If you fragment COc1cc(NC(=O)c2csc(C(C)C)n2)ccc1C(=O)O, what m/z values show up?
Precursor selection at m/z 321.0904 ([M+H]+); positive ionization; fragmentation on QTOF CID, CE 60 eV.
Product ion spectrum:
154.033 100 C7H8NOS+
83.990 67 C3H2NS+
126.038 45 C6H8NS+
150.055 24 C8H8NO2+
151.040 20 C8H7O3+
176.035 16 C9H6NO3+
107.037 13 C6H5NO+
133.017 12 C7H3NO2+
108.021 11 C6H4O2+
136.020 10 C7H6NS+
82.065 9
135.032 7 C7H5NO2+
121.030 7 C7H5O2+
92.049 6 C6H6N+
84.974 6
90.034 6 C6H4N+
Ion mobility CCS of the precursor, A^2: 178.5
